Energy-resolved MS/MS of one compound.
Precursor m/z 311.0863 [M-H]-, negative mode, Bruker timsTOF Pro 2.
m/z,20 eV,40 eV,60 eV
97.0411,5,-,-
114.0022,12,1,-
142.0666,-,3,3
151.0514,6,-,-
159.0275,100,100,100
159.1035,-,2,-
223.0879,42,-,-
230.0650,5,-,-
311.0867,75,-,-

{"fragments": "159.0275 C10H7S-", "formula": "C17H16N2O2S", "smiles": "Cc1cc(NC(=O)C(C)Sc2ccc3ccccc3c2)on1", "name": "N-(3-methyl-1,2-oxazol-5-yl)-2-(naphthalen-2-ylsulfanyl)propanamide"}
